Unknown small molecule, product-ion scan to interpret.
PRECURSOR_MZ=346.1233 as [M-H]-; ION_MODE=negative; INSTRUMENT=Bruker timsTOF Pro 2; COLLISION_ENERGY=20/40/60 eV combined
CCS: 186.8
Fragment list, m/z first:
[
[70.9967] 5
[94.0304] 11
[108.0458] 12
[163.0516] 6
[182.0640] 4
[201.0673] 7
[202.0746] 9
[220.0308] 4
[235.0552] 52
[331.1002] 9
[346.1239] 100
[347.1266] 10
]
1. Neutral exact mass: 347.1304
2. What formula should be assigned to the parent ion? C17H20N3O3S-
3. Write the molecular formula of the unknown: C17H21N3O3S
4. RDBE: 9
5. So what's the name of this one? N,4-dimethyl-2-(oxan-3-yl)-N-[(6-oxo-1,6-dihydropyridin-2-yl)methyl]-1,3-thiazole-5-carboxamide
6. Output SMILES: Cc1nc(C2CCCOC2)sc1C(=O)N(C)Cc1cccc(=O)[nH]1
